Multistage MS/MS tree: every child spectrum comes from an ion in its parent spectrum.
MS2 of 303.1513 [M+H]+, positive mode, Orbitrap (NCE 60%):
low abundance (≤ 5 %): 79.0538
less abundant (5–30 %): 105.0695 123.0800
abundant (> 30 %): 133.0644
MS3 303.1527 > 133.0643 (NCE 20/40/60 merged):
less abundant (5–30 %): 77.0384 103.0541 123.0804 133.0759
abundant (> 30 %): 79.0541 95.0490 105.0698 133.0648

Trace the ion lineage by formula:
C17H23N2OS+ -(C8H14N2S)-> C9H9O+
FORMULA	C17H22N2OS
SMILES	Cc1ccc(C(=O)NCC(c2ccsc2)N(C)C)cc1C
